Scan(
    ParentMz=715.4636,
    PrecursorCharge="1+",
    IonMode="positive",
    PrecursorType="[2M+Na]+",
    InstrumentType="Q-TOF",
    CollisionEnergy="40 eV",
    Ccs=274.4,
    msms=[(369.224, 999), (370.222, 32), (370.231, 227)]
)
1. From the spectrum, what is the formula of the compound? C19H30N4O2
